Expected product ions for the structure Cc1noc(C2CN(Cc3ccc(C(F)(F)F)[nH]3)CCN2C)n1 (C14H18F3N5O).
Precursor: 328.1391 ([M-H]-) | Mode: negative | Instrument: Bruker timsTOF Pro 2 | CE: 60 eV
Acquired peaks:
|| peak_mz || Abundance ||
|| 110.0365 || 29 ||
|| 134.0235 || 16 ||
|| 140.0335 || 8 ||
|| 147.0295 || 100 ||
|| 149.0521 || 11 ||
|| 162.0371 || 10 ||
|| 163.0480 || 22 ||
|| 199.0098 || 10 ||
Collision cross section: 176.8
